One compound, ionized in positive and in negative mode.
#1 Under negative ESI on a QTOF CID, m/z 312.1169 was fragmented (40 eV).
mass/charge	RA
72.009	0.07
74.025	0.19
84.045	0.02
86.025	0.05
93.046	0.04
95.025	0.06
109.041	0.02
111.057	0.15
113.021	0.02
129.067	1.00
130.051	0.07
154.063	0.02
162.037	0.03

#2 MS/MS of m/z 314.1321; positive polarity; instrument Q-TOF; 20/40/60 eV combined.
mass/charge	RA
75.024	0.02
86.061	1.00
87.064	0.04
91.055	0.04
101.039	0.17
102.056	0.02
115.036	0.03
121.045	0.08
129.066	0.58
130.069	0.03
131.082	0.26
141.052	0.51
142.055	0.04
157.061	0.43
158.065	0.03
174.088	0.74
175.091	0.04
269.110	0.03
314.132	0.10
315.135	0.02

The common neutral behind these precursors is 313.1242 from 312.1169 as [M-H]-, 313.1248 from 314.1321 as [M+H]+.
formula: C14H17F2N3O3
fragments: from the [M-H]- precursor, 129.067 C5H9N2O2-; 111.057 C5H7N2O-; 95.025 C4H3N2O-; 74.025 C2H4NO2-; 72.009 C2H2NO2-
smiles: C(N)(=O)C1CN(C(=O)NC(C)c2cccc(F)c2F)CCO1
